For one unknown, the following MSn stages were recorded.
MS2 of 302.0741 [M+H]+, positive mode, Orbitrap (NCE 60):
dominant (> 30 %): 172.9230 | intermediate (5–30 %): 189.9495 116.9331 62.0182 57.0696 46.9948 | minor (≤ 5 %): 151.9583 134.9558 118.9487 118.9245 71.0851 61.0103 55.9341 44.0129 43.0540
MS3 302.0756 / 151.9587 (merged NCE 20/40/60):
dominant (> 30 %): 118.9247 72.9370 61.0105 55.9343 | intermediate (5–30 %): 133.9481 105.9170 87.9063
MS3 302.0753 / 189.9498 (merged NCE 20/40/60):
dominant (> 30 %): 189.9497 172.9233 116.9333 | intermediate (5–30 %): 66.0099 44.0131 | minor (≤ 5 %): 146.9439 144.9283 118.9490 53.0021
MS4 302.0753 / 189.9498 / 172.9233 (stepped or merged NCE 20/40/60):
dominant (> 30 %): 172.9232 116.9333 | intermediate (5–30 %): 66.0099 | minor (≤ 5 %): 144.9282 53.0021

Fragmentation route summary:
C13H21BrNO2+, minus C8H16 gives C5H5BrNO2+, minus H3N gives C5H2BrO2+
{"formula": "C13H20BrNO2", "smiles": "CC(C)CCCC(C)NC(=O)c1ccc(Br)o1"}
